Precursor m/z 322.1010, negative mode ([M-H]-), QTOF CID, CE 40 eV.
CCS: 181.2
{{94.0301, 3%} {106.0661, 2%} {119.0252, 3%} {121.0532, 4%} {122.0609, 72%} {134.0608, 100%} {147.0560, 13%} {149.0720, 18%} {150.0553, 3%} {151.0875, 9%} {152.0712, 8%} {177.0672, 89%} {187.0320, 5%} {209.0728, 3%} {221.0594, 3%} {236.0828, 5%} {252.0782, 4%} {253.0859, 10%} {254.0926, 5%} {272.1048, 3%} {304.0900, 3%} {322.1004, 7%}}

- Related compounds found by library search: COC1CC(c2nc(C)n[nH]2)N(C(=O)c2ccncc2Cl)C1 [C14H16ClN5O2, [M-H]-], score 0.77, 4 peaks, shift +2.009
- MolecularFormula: C15H15F2N3O3
- What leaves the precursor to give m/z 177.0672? C6H5F2NO
- Hydrogen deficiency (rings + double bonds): 9
- Assigned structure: Cc1c[nH]c(CNC(=O)c2ccc(OC(F)F)cn2)c(C)c1=O
- Which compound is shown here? 5-(difluoromethoxy)-N-[(3,5-dimethyl-4-oxo-1,4-dihydropyridin-2-yl)methyl]pyridine-2-carboxamide
